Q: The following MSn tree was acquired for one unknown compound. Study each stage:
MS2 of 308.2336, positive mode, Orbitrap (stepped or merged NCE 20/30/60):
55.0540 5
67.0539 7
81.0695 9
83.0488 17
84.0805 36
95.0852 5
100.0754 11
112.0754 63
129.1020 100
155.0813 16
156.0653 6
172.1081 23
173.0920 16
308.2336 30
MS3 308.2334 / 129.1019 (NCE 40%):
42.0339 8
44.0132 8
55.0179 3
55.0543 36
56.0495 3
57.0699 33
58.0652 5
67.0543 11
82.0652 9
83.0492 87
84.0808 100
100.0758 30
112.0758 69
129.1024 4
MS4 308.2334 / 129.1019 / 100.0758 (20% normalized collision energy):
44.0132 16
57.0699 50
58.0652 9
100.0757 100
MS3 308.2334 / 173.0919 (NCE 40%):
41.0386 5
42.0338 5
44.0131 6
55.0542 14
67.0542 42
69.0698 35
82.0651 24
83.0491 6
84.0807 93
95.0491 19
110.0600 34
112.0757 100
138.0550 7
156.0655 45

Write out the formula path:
C17H30N3O2+, minus C11H17NO gives C6H13N2O+, minus CH3N gives C5H10NO+
Q: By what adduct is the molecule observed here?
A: [M+H]+
Q: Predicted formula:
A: C17H29N3O2
Q: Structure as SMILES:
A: CC1CN(C(=O)NC2CCC3CCCCC3C2)CC1C(N)=O
